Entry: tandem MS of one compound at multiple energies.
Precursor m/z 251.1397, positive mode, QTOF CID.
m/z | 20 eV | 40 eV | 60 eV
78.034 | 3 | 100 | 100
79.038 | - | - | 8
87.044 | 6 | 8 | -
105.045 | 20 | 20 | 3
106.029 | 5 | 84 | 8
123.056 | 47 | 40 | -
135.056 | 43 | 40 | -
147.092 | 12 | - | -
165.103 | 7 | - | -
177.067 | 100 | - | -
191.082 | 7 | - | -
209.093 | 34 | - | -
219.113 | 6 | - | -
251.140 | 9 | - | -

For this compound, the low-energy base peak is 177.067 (C9H9N2O2+) and the high-energy base peak is 78.034 (C5H4N+).
Which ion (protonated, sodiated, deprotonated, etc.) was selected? [M+H]+
What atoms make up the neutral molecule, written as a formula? C13H18N2O3
What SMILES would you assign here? COC(=O)CCN(C(=O)c1ccccn1)C(C)C
